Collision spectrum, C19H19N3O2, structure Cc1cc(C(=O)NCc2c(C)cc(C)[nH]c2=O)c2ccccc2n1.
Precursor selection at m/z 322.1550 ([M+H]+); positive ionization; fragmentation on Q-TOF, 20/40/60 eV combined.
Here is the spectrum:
- +++ (30-100%): 136.076	187.087
- ++ (5-30%): 93.058	108.081	143.073	144.081	159.092	322.155
Collision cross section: 181.3
